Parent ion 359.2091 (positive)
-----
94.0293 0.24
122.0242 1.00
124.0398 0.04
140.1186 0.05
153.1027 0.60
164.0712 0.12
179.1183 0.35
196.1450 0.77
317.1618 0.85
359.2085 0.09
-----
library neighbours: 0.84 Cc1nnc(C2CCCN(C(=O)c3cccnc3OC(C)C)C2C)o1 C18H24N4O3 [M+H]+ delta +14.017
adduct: [M+H]+
candidate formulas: C12H26N10OS (+1.8 ppm), C19H26N4O3 (+3.7 ppm), C16H30ClF3N2O (+5.4 ppm); 43 CHNOPSFCl formulas within 10 ppm
formula: C19H26N4O3
fragments: 317.1618 C16H21N4O3+; 196.1450 C10H18N3O+; 179.1183 C10H15N2O+; 153.1027 C8H13N2O+; 122.0242 C6H4NO2+
neutral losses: C3H6 (propene) to 317.1618
groups: amide; pyridine; piperidine
smiles: CCc1nnc(C2CCCN(C(=O)c3cccnc3OC(C)C)C2C)o1
instrument: Bruker timsTOF Pro 2
collision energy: stepped 20/40/60 eV
